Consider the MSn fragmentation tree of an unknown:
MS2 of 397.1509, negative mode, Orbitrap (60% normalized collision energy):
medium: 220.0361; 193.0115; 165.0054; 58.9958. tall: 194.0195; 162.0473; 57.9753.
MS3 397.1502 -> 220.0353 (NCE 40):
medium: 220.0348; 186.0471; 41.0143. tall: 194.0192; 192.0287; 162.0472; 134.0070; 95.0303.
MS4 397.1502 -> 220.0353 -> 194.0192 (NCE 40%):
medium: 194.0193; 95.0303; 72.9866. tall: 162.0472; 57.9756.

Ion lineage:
C21H22FN4OS- -(C11H15NO)-> C10H7FN3S- -(C2H2)-> C8H5FN3S-
Give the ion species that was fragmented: [M-H]-
Q: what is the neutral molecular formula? C21H23FN4OS
Q: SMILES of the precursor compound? CC(CCc1ccccc1)NC(=O)C(C)Sc1n[nH]c(-c2ccccc2F)n1
